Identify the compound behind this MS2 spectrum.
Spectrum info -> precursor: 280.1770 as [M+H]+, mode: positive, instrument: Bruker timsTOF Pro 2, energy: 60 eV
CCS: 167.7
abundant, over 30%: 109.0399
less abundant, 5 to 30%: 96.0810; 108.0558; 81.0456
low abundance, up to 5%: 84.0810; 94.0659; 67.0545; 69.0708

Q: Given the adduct [M+H]+, what is the neutral mass? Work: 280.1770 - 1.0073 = 279.1697 Da.
Within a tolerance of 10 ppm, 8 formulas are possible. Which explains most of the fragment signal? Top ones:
C13H21N5O2 +0.7 ppm, 100%
C10H22FN5O3 -3.4 ppm, 17%
C8H22ClN9 +3.8 ppm, 86%
C11H26N3O3P -5.2 ppm, 16%
C11H20F3N5 +9.5 ppm, 17%
The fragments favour C13H21N5O2 (+0.7 ppm; RDBE 6).
Proposed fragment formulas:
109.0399 C5H5N2O+, loss of C8H17N3O
108.0558 C5H6N3+, loss of C8H16N2O2
96.0810 C6H10N+, loss of C7H12N4O2
81.0456 C4H5N2+, loss of C9H17N3O2
Fragments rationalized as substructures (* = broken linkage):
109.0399 *C(=O)c1cn(C)cn1
96.0810 *CN1CCC(*)CC1
81.0456 *c1cn(C)cn1
These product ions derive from C1(NC(=O)c2cn(C)cn2)CCN(CC(=O)NC)CC1, molecular formula C13H21N5O2.
